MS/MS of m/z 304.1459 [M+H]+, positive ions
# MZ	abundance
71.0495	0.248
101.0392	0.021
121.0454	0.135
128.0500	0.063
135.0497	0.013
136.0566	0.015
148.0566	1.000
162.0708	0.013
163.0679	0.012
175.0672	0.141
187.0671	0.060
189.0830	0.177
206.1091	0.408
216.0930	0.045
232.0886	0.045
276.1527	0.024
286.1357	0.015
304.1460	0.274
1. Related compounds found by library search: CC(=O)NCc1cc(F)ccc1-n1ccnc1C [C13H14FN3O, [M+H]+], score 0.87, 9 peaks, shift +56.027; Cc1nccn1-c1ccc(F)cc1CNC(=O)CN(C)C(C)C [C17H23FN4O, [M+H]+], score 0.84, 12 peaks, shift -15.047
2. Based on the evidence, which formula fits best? C16H18FN3O2
3. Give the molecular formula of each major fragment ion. 206.1091 C11H13FN3+, 189.0830 C11H10FN2+, 175.0672 C10H8FN2+, 148.0566 C9H7FN+, 71.0495 C4H7O+
4. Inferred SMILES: C1CCOC1C(=O)NCc1cc(F)ccc1-n1ccnc1C
5. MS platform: Bruker timsTOF Pro 2
6. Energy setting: 40 eV
7. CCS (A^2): 168.4
